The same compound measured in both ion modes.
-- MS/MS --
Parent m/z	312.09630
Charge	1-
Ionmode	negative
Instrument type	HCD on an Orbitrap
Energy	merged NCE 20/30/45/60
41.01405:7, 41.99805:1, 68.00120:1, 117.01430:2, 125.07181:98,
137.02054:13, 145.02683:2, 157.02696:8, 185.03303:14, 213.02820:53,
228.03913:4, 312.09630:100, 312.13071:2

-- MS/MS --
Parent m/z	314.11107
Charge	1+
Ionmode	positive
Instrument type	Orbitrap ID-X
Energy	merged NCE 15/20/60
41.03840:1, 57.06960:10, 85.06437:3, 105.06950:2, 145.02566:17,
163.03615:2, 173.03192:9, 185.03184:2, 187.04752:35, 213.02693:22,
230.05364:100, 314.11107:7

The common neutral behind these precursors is 313.1036 from 312.09630 as [M-H]-; 313.1038 from 314.11107 as [M+H]+.
What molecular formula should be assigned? C14H14F3N3O2. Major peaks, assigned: from the [M+H]+ precursor, 230.05364 C9H7F3N3O+; 213.02693 C9H4F3N2O+; 187.04752 C8H6F3N2+; 145.02566 C7H4F3+; 57.06960 C4H9+. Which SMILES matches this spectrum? CCCCC(=O)Nc1nnc(-c2ccc(C(F)(F)F)cc2)o1.
